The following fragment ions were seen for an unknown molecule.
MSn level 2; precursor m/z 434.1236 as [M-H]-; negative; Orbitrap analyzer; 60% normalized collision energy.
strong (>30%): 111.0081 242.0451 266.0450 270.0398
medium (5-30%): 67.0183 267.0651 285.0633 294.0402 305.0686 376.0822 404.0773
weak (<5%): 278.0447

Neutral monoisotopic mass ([M-H]-): 434.1236 + 1.0073 = 435.1309 Da
107 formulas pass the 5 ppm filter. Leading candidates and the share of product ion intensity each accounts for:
C18H22N5O6P +0.2 ppm, 100%
C17H24ClF2N5O2S +0.3 ppm, 100%
C22H23F2NO4S -1.6 ppm, 100%
C24H21NO7 -2.1 ppm, 100%
Fragment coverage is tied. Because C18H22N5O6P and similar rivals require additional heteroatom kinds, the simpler C24H21NO7 is chosen (-2.1 ppm; RDBE 15).
Main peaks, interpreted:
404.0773 C22H14NO7-, loss of C2H6
376.0822 C21H14NO6-, loss of C3H6O
266.0450 C15H8NO4-, loss of C9H12O3
67.0183 C4H3O-, loss of C20H17NO6
Substructures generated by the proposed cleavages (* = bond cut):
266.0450 *c1c(NC(=O)c2ccco2)oc2c(C)cccc2c1=O
67.0183 *c1ccco1
Structure: COc1cc(-c2c(NC(=O)c3ccco3)oc3c(C)cccc3c2=O)cc(OC)c1OC (C24H21NO7).
